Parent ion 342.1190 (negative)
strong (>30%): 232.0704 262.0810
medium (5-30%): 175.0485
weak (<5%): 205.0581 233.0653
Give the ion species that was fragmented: [M-H]-. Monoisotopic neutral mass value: 343.1256. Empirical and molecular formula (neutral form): C14H16F3N5O2. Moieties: amide; imidazole; pyrazole; trifluoromethyl. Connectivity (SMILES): O=C(Cn1nc(C(F)(F)F)c2c1CCOC2)N(C)Cc1c[nH]cn1. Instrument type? Bruker timsTOF Pro 2. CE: 20 eV. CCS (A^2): 174.2.
